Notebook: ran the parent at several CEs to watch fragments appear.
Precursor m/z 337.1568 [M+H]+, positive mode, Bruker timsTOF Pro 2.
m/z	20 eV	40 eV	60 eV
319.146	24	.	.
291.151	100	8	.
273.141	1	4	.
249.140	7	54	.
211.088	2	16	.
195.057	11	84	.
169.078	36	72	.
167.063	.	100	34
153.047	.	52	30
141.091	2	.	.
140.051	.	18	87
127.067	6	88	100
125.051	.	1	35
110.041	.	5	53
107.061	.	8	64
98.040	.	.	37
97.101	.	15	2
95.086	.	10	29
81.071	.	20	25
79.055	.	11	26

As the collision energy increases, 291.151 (C16H20FN2O2+) gives way to 127.067 (C6H8FN2+) as the dominant ion.
What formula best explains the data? C17H21FN2O4. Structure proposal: C(=O)(O)C1(CC(=O)Nc2ccc(F)c(NC(C)=O)c2)CCCCC1.
